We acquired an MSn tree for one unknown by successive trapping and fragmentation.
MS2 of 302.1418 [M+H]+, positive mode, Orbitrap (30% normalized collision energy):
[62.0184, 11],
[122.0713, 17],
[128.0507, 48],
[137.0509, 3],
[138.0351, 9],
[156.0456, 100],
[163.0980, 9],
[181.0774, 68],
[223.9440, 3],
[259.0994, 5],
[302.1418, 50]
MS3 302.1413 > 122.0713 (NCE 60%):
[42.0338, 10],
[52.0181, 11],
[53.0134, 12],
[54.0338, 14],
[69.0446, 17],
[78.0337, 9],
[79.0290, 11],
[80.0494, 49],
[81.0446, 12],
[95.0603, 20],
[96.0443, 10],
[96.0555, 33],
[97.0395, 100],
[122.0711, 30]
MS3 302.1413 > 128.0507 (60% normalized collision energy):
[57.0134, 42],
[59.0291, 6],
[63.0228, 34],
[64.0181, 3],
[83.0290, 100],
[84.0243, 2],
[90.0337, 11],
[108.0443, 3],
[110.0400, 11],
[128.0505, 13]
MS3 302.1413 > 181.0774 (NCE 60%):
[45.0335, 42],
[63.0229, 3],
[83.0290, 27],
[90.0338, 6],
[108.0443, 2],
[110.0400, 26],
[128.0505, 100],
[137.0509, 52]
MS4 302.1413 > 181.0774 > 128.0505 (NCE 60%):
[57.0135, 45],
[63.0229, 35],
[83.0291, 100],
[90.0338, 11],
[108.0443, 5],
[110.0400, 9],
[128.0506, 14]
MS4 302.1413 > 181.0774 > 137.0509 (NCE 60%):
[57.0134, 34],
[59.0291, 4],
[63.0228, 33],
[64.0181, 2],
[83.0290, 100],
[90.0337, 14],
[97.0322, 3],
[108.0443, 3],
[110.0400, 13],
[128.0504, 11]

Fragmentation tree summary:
C15H17FN5O+ -(C9H9FN2O)-> C6H8N3+
C15H17FN5O+ -(C6H7N3)-> C9H10FN2O+ -(C2H4O)-> C7H6FN2+
{"formula": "C15H16FN5O", "smiles": "C1CN(C(=O)c2ncc(F)cc2C)CCN1c1ncccn1"}
